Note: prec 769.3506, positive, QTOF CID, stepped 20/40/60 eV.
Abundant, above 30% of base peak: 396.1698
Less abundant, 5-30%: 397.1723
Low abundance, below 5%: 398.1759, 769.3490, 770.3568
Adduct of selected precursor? [2M+Na]+. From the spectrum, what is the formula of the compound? C20H24FN3O3.
